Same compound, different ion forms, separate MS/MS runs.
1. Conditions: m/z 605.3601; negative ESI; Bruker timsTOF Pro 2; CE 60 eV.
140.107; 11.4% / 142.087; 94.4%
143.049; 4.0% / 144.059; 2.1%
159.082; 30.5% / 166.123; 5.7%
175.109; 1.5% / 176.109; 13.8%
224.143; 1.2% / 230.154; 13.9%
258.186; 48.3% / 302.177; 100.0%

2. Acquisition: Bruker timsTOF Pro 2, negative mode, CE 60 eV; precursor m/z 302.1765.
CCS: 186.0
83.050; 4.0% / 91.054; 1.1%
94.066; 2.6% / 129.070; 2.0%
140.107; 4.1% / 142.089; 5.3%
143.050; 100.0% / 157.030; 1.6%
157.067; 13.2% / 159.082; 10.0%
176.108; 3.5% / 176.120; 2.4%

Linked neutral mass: 303.1837 from 605.3601 as [2M-H]-, 303.1838 from 302.1765 as [M-H]-
1. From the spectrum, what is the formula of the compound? C18H25NO3
2. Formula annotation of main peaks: from the [M-H]- precursor, 159.082 C11H11O-, 157.067 C11H9O-, 143.050 C10H7O-, 142.089 C7H12NO2-, 140.107 C8H14NO-
3. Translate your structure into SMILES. C(C)(CC(=O)N1CCC(CC(=O)O)CC1)c1ccccc1C
